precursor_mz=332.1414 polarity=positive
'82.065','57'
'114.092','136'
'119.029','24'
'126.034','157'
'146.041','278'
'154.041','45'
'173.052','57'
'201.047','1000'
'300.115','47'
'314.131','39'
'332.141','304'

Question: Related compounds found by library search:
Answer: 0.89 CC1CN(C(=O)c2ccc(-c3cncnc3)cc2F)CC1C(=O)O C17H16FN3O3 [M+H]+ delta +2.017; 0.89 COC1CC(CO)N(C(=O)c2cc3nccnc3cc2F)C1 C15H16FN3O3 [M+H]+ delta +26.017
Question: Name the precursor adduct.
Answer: [M+H]+
Question: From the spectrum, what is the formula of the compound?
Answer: C17H18FN3O3
Question: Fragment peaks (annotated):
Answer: 201.047 C11H6FN2O+, 146.041 C9H5FN+, 114.092 C6H12NO+
Question: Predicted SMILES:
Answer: COC1CC(CO)N(C(=O)c2ccc(-c3cncnc3)cc2F)C1
Question: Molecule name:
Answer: [(2S,4R)-1-[2-fluoro-4-(pyrimidin-5-yl)benzoyl]-4-methoxypyrrolidin-2-yl]methanol
Question: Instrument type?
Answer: Bruker timsTOF Pro 2
Question: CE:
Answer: stepped 20/40/60 eV
Question: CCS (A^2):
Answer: 179.3
